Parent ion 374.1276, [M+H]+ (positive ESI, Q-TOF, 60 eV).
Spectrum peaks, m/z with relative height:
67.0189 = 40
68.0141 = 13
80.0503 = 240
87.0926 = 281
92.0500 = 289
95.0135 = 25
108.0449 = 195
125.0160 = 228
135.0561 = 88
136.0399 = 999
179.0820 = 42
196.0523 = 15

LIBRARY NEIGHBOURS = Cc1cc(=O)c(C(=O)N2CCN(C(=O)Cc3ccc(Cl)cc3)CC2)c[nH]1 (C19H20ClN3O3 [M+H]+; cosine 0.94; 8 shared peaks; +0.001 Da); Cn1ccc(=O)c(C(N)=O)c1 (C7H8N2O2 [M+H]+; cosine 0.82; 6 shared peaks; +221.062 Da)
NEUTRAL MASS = 373.1193
FORMULA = C19H20ClN3O3
GROUPS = amide; benzene ring; pyridine; piperazine; aryl chloride
SMILES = Cc1cc(=O)c(C(=O)N2CCN(C(=O)Cc3cccc(Cl)c3)CC2)c[nH]1
